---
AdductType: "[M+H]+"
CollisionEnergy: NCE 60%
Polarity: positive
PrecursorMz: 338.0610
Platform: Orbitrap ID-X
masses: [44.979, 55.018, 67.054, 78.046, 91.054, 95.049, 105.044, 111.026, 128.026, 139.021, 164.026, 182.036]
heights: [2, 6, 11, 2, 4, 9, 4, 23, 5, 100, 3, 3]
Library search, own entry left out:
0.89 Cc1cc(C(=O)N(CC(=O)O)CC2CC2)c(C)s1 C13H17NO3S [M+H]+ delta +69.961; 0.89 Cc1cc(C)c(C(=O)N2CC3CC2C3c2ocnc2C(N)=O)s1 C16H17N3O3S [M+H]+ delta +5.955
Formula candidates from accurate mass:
C15H16NO4PS (-0.1 ppm), C16H16ClNO3S (-0.6 ppm), C14H12FN3O4S (+1.4 ppm), C17H11N3O3S (+4.8 ppm); 46 CHNOPSFCl formulas within 5 ppm
Which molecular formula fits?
C16H16ClNO3S
Suggested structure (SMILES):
Cc1ccc(S(=O)(=O)CCC(=O)Nc2ccc(Cl)cc2)cc1
Identity:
N-(4-chlorophenyl)-3-[(4-methylphenyl)sulfonyl]propanamide
